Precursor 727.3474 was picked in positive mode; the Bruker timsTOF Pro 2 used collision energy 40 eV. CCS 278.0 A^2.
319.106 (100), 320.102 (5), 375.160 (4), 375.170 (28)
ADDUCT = [2M+Na]+
FORMULA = C21H24N2O3
FRAGMENTS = 319.106 C17H16N2NaO3+
GROUPS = ester, amide, benzene ring, pyridine
SMILES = Cc1ccc(C(=O)N2CCCc3cc(C(=O)OC(C)(C)C)ccc32)cn1
